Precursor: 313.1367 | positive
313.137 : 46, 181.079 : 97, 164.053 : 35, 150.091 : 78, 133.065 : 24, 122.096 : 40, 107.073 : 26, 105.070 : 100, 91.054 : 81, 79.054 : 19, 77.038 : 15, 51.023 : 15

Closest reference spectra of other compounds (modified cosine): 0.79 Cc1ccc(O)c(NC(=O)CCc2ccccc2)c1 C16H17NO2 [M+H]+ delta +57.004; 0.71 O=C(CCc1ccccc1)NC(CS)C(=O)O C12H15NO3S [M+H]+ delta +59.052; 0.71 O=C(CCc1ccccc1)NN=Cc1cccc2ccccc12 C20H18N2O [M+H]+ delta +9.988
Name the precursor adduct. [M+H]+
Give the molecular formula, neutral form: C18H20N2OS
Indicative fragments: 91.054 = benzyl/tropylium, 77.038 = phenyl
What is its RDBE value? 10
Structure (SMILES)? Cc1cccc(NC(S)=NC(=O)CCc2ccccc2)c1C
Instrument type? Orbitrap ID-X, MSn scans merged into one pseudo-MS2
CE: merged NCE 15/20/30/40/60
